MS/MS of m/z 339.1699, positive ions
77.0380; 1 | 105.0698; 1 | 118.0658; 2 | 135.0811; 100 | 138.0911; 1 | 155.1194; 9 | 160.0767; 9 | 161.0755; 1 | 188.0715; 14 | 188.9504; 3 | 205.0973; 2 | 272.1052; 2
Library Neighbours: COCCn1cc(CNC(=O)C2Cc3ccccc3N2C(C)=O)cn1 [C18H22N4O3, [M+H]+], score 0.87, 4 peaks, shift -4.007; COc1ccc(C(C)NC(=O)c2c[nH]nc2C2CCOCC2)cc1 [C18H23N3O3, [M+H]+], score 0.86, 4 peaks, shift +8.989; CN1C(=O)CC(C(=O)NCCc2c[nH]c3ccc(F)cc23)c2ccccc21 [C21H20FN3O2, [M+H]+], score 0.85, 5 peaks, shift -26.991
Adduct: [M+H]+
Neutral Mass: 338.1630
Candidate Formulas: C12H23F5N2O3 (-0.8 ppm), C20H22N2O3 (-1.2 ppm), C14H24F2N2O5 (-8.0 ppm); 45 CHNOPSFCl formulas within 10 ppm
Formula: C20H22N2O3
Groups: amide; methoxy; benzene ring
Smiles: COc1ccccc1C(C)NC(=O)C1Cc2ccccc2N1C(C)=O
Name: (2S)-1-acetyl-N-[1-(2-methoxyphenyl)ethyl]-2,3-dihydro-1H-indole-2-carboxamide
Instrument: Bruker timsTOF Pro 2
Collision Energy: 20 eV
Ccs: 177.5
